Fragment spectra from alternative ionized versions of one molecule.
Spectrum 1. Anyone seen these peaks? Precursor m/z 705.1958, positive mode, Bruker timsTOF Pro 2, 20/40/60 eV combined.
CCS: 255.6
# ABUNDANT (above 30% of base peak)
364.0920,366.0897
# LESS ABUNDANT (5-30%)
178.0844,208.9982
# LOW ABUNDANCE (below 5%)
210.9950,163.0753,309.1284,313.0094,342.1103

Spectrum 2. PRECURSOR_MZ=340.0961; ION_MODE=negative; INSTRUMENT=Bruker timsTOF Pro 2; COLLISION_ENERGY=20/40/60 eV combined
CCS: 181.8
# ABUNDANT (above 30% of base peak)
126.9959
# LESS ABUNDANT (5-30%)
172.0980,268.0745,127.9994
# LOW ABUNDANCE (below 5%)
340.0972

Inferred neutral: 341.1033 from 705.1958 as [2M+Na]+; 341.1034 from 340.0961 as [M-H]-
Question: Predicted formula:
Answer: C16H20ClNO5
Question: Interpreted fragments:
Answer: from the [2M+Na]+ precursor, 364.0920 C16H20ClNNaO5+, 178.0844 C8H13NNaO2+
Question: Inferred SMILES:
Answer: O=C(O)CCN(C(=O)COc1ccccc1Cl)C1CCOCC1
